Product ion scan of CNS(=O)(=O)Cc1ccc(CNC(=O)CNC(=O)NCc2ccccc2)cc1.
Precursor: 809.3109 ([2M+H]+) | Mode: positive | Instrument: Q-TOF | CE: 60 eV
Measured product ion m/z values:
177.1030 (100) = C10H13N2O+
272.1057 (32) = C11H18N3O3S+
215.0852 (18)
160.0766 (13) = C10H10NO+
120.0813 (6) = C8H10N+
163.0892 (2)
Ion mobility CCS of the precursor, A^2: 268.4
